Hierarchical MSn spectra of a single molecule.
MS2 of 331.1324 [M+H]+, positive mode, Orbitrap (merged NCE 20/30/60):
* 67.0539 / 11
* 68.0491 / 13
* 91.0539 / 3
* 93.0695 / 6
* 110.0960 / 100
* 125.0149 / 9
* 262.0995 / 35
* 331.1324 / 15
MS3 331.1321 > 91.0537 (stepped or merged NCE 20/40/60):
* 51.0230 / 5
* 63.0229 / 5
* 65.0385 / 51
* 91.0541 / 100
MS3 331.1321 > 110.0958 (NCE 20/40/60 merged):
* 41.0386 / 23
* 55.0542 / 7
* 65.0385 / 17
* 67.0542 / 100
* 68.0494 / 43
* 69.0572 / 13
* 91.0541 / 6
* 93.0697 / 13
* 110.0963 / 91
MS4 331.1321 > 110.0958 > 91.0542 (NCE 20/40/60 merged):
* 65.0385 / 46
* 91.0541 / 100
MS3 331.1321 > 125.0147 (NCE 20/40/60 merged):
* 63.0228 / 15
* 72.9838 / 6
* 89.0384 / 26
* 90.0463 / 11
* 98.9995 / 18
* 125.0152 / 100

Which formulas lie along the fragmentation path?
C17H20ClN4O+ -(C10H13ClN4O)-> C7H7+
C17H20ClN4O+ -(C10H8ClN3O)-> C7H12N+ -(H5N)-> C7H7+
C17H20ClN4O+ -(C10H14N4O)-> C7H6Cl+
formula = C17H19ClN4O
smiles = O=C(Cc1ccc(Cl)cc1)N1C2CCC1CC(n1ccnn1)C2
